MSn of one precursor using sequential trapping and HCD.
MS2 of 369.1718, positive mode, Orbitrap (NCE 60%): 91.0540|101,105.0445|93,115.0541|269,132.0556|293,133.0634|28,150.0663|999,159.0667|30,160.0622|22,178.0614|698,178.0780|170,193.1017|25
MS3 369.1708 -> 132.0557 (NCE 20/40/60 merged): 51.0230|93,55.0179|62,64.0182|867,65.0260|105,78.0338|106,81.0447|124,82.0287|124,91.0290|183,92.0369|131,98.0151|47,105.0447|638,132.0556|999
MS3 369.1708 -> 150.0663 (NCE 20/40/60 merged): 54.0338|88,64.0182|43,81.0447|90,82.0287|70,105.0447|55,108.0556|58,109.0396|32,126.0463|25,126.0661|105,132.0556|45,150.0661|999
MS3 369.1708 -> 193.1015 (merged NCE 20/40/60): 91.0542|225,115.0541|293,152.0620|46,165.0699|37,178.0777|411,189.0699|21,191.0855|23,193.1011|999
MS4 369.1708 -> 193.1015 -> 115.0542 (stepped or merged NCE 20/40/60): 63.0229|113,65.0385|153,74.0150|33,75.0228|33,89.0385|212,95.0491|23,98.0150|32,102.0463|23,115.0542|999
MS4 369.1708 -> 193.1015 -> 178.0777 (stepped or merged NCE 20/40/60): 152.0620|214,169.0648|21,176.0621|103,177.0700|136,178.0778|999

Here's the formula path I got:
C23H21N4O+ -(C16H15NO)-> C7H6N3+
C23H21N4O+ -(C8H8N4O)-> C15H13+ -(C6H6)-> C9H7+
C23H21N4O+ -(C8H8N4O)-> C15H13+ -(CH3)-> C14H10+
Q: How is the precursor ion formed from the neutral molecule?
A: [M+H]+
Q: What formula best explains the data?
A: C23H20N4O
Q: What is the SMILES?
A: Cc1nc2nccc(C(=O)N3CCc4ccccc4C3c3ccccc3)c2[nH]1
